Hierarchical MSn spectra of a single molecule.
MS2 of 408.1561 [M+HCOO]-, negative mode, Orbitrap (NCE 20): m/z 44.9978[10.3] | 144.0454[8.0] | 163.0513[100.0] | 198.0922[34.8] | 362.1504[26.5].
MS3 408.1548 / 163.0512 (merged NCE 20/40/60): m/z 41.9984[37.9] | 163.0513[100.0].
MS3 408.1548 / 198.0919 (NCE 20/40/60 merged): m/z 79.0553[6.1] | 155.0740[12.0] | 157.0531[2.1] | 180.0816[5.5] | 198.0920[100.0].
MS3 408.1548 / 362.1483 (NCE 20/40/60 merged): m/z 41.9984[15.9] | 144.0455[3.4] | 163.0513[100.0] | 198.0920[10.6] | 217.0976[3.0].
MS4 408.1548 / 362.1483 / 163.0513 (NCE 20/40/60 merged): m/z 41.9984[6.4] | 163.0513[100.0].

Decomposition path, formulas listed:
C22H22N3O5-, minus C14H15NO3 gives C8H7N2O2-
C22H22N3O5-, minus C9H10N2O4 gives C13H12NO-
C22H22N3O5-, minus CH2O2 gives C21H20N3O3-, minus C13H13NO gives C8H7N2O2-
formula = C21H21N3O3
class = Organoheterocyclic compounds / Piperazinoazepines
np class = Alkaloids > Anthranilic acid alkaloids
name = Austamide
smiles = c1ccc2c(c1)C(=O)C1(CC3C(=O)N4CCC=C4C(=O)N3C=CC1(C)C)N2
